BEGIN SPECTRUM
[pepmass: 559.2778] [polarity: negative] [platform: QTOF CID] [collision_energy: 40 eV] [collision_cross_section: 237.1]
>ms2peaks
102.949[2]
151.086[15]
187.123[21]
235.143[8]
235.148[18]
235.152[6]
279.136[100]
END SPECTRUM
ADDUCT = [2M-H]-
FORMULA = C14H20N2O4
SMILES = O=C(O)CN(C(=O)c1ccc(C)n1C)C1CCOCC1
NAME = 2-[1-(1,5-dimethyl-1H-pyrrol-2-yl)-N-(oxan-4-yl)formamido]acetic acid
